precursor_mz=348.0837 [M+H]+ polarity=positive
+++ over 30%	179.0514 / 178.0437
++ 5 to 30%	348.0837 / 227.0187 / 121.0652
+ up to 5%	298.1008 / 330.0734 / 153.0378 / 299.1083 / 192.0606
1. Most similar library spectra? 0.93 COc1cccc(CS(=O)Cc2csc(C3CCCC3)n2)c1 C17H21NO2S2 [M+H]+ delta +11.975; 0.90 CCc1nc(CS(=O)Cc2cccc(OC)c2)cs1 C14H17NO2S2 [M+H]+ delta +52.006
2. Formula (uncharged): C16H17N3O2S2
3. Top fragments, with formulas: 178.0437 C8H8N3S+, 121.0652 C8H9O+
4. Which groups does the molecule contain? methoxy, benzene ring, pyrazole, thiazole
5. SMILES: COc1cccc(CS(=O)Cc2csc(-c3cnn(C)c3)n2)c1
6. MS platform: Bruker timsTOF Pro 2
7. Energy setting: 20 eV
8. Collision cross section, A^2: 171.8
